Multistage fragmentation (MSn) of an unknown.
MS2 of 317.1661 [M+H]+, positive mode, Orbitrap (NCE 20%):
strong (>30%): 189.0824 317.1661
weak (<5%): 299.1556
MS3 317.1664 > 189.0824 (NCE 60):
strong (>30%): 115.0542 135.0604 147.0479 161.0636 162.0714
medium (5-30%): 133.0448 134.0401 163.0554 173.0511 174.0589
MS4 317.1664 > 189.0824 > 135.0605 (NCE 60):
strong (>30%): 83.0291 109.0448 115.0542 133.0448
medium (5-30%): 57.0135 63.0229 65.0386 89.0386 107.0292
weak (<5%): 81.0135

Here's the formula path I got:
C18H22FN2O2+ -(C7H12O2)-> C11H10FN2+ -(C2H2N2)-> C9H8F+
1. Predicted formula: C18H21FN2O2
2. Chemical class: Organoheterocyclic compounds > Isoindoles and derivatives > Isoindoles
3. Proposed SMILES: OC1CCC(C(O)CC2c3c(F)cccc3-c3cncn32)CC1
